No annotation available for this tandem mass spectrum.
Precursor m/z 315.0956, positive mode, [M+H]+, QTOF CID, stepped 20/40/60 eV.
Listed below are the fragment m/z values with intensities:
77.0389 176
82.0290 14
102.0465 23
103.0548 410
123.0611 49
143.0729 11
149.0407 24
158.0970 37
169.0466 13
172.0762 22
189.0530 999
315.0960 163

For [M+H]+ the neutral molecule weighs 315.0956 - 1.0073 = 314.0883.
Accurate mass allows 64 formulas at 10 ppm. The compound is C14H13F3N2O3 (+1.6 ppm, 8 rings plus double bonds).
Consistent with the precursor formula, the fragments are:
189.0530 C9H8F3O+, loss of C5H6N2O2
103.0548 C8H7+, loss of C6H7F3N2O3
77.0389 C6H5+, loss of C8H9F3N2O3; phenyl
Q: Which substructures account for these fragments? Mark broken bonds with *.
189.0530 *CCc1ccc(OC(F)(F)F)cc1
103.0548 *CCc1ccc(*)cc1
77.0389 *c1ccc(*)cc1
Final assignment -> 3-methyl-N-{2-[4-(trifluoromethoxy)phenyl]ethyl}-1,2-oxazole-5-carboxamide, C14H13F3N2O3, c1cc(CCNC(=O)c2cc(C)no2)ccc1OC(F)(F)F
